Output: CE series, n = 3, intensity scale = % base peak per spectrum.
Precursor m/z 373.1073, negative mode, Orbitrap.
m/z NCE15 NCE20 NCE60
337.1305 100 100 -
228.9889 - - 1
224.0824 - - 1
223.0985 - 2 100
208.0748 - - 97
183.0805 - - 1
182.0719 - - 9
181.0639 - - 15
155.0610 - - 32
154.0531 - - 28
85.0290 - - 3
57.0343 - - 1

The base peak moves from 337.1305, C18H17N4O3-, at the lowest energy to 223.0985, C13H11N4-, at the highest.
Selected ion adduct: [M+Cl]-
Determine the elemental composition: C18H18N4O3
Deduced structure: c1ccc(-n2nc(C)c3cc(NC(=O)C4(O)CCOC4)cnc32)cc1
